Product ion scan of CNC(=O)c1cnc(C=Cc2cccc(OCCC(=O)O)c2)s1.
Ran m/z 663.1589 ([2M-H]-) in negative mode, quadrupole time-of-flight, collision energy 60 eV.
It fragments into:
175.023	10
202.033	21
259.055	100
Ion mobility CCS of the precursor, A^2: 245.9
